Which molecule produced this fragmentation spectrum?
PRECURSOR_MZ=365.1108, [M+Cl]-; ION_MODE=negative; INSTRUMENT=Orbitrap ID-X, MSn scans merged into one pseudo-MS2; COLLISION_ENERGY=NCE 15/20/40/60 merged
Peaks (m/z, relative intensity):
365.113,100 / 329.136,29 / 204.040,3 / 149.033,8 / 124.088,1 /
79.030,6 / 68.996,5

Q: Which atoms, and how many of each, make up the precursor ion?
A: C13H17ClF3N6O-
Q: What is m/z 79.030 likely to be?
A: C4H3N2-
Q: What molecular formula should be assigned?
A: C13H17F3N6O
Q: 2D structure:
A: CCc1nn(C)cc1NC(=O)NCc1cc(C(F)(F)F)nn1C
